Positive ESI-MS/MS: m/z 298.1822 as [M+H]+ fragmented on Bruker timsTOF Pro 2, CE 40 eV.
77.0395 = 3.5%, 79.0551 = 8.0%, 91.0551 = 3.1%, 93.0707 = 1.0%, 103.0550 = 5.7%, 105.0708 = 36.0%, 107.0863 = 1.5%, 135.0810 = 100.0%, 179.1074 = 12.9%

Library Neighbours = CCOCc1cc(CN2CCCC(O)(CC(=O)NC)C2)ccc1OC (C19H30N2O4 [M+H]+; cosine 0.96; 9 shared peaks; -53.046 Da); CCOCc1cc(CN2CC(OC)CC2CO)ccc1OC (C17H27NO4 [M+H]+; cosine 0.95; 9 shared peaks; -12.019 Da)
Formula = C16H24FNO3
Fragments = 105.0708 C5H10FO+, 103.0550 C5H8FO+, 91.0551 C4H8FO+
Smiles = CCOCc1cc(CN2CC(F)CC2CO)ccc1OC
